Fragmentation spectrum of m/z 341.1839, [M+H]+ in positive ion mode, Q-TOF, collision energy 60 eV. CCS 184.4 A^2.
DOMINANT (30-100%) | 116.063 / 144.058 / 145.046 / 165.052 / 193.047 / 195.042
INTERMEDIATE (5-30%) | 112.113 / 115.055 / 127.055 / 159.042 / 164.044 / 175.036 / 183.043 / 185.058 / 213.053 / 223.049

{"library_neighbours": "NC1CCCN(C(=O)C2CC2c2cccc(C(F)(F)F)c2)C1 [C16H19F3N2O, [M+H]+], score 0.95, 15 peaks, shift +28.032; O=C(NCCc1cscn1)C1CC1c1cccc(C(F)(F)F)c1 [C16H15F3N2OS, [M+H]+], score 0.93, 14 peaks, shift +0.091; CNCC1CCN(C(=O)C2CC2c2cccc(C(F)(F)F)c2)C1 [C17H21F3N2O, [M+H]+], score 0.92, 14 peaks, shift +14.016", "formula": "C18H23F3N2O", "precursor_ion": "C18H24F3N2O+", "rdbe": "7", "smiles": "CC(N)C1CCCN(C(=O)C2CC2c2cccc(C(F)(F)F)c2)C1"}
